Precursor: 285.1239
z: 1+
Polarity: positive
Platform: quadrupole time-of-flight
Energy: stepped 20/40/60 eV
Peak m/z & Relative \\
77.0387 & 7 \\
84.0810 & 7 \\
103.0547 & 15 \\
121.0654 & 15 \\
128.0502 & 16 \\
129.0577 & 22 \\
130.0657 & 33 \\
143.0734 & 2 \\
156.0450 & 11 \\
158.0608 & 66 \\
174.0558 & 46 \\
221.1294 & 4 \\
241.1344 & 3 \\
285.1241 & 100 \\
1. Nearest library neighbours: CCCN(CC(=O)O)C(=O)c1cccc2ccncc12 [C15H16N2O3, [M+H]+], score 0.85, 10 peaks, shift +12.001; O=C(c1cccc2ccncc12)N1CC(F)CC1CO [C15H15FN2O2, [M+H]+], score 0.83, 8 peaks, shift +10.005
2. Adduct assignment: [M+H]+
3. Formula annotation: C16H16N2O3
4. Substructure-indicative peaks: 84.0810 = tetrahydropyridinium (piperidine type), 77.0387 = phenyl
5. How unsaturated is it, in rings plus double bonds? 10
6. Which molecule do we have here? 1-(isoquinoline-8-carbonyl)piperidine-2-carboxylic acid
7. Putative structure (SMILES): O=C(O)C1CCCCN1C(=O)c1cccc2ccncc12
